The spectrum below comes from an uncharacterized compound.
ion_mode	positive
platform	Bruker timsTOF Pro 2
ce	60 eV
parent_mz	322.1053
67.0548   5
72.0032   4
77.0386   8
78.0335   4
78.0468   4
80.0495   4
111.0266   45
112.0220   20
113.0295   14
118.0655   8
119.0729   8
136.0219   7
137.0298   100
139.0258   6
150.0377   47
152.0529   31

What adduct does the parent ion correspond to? [M+H]+
Provide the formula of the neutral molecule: C15H19N3OS2
Which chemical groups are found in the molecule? urea; thiophene; thiazole
Which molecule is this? 3-[cyclopropyl(4-methyl-1,3-thiazol-2-yl)methyl]-1-[(3-methylthiophen-2-yl)methyl]urea
Top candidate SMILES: Cc1csc(C(NC(=O)NCc2sccc2C)C2CC2)n1
